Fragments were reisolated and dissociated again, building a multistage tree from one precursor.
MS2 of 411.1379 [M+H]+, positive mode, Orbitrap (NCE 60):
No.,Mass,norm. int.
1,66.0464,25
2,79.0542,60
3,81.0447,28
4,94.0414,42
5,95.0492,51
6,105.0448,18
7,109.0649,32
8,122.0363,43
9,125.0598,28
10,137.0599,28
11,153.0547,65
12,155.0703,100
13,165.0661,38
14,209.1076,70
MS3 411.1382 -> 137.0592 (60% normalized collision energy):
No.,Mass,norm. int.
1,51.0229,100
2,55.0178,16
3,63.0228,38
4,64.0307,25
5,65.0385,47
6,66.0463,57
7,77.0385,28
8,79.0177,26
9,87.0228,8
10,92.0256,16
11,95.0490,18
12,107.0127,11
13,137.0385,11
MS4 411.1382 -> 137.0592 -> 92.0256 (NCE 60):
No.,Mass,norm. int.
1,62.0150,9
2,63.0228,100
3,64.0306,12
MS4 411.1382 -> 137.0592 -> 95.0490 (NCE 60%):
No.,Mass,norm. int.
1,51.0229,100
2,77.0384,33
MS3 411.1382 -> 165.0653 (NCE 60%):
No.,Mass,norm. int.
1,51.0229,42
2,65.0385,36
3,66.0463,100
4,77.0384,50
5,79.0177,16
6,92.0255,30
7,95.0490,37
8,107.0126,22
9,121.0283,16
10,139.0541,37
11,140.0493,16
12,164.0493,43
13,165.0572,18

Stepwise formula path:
C22H23N2O4S+ -(C14H14N2O2S)-> C8H9O2+ -(C2H5O)-> C6H4O+
C22H23N2O4S+ -(C14H14N2O2S)-> C8H9O2+ -(C2H2O)-> C6H7O+
Which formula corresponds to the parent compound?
C22H22N2O4S
Proposed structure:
COc1ccc(S(=O)(=O)N2CCN=C2Cc2cccc3ccccc23)cc1OC
